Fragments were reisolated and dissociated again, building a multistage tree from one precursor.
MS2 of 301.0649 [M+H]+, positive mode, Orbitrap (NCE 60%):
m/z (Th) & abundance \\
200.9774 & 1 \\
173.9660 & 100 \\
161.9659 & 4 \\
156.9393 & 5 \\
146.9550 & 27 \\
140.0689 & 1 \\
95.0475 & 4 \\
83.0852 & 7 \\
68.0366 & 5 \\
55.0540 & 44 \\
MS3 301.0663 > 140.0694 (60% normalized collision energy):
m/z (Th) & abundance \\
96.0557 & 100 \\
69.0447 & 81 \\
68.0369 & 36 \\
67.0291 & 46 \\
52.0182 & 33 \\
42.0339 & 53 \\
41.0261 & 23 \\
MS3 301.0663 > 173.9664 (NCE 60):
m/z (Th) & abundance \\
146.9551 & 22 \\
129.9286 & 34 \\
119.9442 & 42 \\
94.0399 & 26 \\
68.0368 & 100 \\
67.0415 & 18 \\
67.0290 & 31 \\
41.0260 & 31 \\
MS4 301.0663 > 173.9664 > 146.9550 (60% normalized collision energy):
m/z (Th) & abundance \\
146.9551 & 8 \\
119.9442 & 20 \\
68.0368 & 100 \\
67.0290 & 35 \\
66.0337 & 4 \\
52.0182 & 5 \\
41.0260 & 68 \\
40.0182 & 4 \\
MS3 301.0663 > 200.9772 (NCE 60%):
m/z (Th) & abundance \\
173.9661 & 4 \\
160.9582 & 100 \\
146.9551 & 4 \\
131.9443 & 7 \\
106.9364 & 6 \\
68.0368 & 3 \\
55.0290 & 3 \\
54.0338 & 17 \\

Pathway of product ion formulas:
C11H18BrN4O+ -(C6H10Br)-> C5H8N4O+
C11H18BrN4O+ -(C7H13NO)-> C4H5BrN3+ -(CHN)-> C3H4BrN2+
C11H18BrN4O+ -(C6H12O)-> C5H6BrN4+
formula: C11H17BrN4O
smiles: C1CCCCC1NC(=O)Cn1cc(Br)c(N)n1
